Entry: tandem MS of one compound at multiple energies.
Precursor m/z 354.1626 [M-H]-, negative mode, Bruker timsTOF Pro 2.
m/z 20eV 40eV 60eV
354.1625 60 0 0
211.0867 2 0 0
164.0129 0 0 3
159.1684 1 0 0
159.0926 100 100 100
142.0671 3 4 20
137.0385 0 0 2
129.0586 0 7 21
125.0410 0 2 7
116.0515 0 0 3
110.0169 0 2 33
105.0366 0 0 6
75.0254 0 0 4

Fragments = 159.0926 C10H11N2-, 129.0586 C9H7N-
Formula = C20H22FN3O2
Smiles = COc1ccc(C(C)NC(=O)NCCc2c[nH]c3ccccc23)cc1F
